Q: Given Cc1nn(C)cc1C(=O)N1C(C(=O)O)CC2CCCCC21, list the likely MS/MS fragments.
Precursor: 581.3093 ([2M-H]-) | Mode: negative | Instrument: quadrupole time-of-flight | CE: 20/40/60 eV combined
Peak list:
> 30 %: 290.151 [C15H20N3O3-] | 5–30 %: 246.160 [C14H20N3O-] | ≤ 5 %: 95.061 [C5H7N2-], 205.135 [C12H17N2O-], 272.140 [C15H18N3O2-]
CCS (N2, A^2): 238.1
